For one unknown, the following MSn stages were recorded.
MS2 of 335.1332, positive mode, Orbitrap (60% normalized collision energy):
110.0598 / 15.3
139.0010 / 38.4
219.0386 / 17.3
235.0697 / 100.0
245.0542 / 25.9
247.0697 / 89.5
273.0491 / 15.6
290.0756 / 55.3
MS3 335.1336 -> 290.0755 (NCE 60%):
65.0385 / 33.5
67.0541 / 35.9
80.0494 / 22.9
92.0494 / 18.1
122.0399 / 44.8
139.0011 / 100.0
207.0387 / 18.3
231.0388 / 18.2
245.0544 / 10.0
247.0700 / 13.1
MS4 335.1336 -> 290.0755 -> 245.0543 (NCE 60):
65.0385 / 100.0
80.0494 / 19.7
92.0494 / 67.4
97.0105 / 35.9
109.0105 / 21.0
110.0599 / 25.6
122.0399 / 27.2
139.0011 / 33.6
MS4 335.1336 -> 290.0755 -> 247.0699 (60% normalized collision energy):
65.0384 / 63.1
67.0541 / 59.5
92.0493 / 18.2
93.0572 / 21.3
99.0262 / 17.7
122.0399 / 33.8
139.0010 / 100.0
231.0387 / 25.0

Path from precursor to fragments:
C16H20FN4OS+ -(C2H7N)-> C14H13FN3OS+ -(CH3NO)-> C13H10FN2S+
C16H20FN4OS+ -(C2H7N)-> C14H13FN3OS+ -(CHNO)-> C13H12FN2S+
{"adduct": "[M+H]+", "formula": "C16H19FN4OS", "smiles": "CCNC(=O)N1CCCC(c2nnc(-c3ccccc3F)s2)C1"}
